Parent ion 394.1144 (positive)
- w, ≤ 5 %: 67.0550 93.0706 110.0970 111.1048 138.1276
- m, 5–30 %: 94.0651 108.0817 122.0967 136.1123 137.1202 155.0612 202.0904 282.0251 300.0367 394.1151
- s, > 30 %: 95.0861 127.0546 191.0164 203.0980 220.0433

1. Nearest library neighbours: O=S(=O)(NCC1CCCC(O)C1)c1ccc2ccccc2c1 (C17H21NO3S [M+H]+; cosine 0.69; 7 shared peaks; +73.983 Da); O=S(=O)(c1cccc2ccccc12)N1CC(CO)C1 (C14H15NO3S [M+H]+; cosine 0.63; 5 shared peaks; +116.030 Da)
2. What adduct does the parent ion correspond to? [M+H]+
3. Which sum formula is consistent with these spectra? C19H23NO4S2
4. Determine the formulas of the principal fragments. 300.0367 C12H14NO4S2+; 282.0251 C12H12NO3S2+; 220.0433 C11H10NO2S+; 203.0980 C9H17NO2S+; 191.0164 C10H7O2S+; 127.0546 C10H7+; 122.0967 C8H12N+; 95.0861 C7H11+
5. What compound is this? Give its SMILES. O=S(=O)(c1ccc2ccccc2c1)N1CCS(=O)(=O)C2(CCCCC2)C1
6. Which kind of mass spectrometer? Bruker timsTOF Pro 2
7. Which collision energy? stepped 20/40/60 eV
8. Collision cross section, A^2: 185.9
